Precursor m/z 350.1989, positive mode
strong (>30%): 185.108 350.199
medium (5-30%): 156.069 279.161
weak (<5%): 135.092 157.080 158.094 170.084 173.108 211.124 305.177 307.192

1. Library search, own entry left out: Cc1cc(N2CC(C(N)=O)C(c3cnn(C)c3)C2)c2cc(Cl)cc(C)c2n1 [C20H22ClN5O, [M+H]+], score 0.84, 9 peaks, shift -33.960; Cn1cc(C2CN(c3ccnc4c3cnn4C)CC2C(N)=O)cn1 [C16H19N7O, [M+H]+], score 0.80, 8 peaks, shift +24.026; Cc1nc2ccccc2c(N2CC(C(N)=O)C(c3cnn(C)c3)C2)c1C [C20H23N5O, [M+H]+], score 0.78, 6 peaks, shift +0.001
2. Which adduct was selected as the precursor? [M+H]+
3. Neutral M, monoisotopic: 349.1903
4. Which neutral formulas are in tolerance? C20H23N5O (+3.9 ppm), C12H24F5N5O (+4.4 ppm), C17H27N5OS (-5.8 ppm), C17H33ClNO2P (-6.1 ppm); 27 CHNOPSFCl formulas within 10 ppm
5. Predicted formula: C20H23N5O
6. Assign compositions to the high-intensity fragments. 279.161 C17H19N4+; 185.108 C12H13N2+; 173.108 C11H13N2+; 156.069 C10H8N2+
7. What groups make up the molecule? amide, benzene ring, pyridine, pyrrolidine, pyrazole
8. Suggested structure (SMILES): CCc1ccc2nccc(N3CC(C(N)=O)C(c4cnn(C)c4)C3)c2c1
9. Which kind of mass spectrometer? Bruker timsTOF Pro 2
10. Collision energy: 40 eV
